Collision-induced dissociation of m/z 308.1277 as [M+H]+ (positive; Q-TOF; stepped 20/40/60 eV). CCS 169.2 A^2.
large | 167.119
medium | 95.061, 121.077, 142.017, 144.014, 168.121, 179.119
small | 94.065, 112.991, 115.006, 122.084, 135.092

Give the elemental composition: C14H18ClN5O
What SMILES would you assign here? Cn1cc(C2OCCCC2CNc2ncc(Cl)cn2)cn1
